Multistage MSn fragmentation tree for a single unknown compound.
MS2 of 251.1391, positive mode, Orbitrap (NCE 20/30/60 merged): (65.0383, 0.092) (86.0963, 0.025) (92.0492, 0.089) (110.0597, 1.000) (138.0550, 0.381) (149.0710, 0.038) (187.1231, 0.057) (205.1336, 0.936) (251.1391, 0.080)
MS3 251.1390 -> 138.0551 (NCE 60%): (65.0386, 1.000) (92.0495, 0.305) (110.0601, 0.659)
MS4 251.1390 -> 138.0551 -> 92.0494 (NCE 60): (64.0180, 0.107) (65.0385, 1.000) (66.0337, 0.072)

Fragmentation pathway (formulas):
C13H19N2O3+ -(C6H11NO)-> C7H8NO2+ -(CH2O2)-> C6H6N+
{"adduct": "[M+H]+", "formula": "C13H18N2O3", "smiles": "OC(=O)C(CC(C)C)NC(=O)c1ncccc1C"}
